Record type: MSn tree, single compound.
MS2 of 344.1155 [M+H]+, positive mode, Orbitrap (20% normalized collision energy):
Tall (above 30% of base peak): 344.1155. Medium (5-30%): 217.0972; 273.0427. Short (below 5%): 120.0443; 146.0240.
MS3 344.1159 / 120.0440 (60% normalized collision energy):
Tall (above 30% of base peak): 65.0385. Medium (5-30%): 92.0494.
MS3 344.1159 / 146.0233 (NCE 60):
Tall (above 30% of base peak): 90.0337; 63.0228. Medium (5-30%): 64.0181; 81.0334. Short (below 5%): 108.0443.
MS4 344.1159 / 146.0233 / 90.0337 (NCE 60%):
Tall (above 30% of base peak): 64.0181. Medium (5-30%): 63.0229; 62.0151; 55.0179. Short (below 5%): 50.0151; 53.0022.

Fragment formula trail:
C18H19ClN3O2+, minus C11H13ClN2O gives C7H6NO+
C18H19ClN3O2+, minus C10H15ClN2 gives C8H4NO2+, minus C2O2 gives C6H4N+
Formula	C18H18ClN3O2
Smiles	O=C(Nc1ccc(C(=O)N2CCCC2)cc1)Nc1cccc(Cl)c1
